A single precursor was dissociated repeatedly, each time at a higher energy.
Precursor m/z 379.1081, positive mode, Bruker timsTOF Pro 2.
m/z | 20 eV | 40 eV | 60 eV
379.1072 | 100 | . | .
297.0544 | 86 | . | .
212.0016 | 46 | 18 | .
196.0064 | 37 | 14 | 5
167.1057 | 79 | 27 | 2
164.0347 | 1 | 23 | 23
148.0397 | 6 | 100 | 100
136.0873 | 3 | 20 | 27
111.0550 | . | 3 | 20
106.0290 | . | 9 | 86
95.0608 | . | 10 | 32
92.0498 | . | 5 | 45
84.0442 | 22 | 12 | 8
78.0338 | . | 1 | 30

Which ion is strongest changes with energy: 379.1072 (C16H19N4O5S+) at the low end, 148.0397 (C8H6NO2+) at the high end.
Fragmented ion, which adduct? [M+H]+
Interpreted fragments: 297.0544 C12H13N2O5S+, 212.0016 C8H6NO4S+, 196.0064 C8H6NO3S+, 148.0397 C8H6NO2+, 136.0873 C7H10N3+, 111.0550 C5H7N2O+, 106.0290 C6H4NO+, 95.0608 C5H7N2+
Anyone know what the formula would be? C16H18N4O5S
Inferred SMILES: Cn1cc(C2OCCC2NS(=O)(=O)c2ccc3c(c2)NC(=O)CO3)cn1
Library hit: N-[(2R,3S)-2-(1-methyl-1H-pyrazol-4-yl)oxolan-3-yl]-3-oxo-3,4-dihydro-2H-1,4-benzoxazine-6-sulfonamide
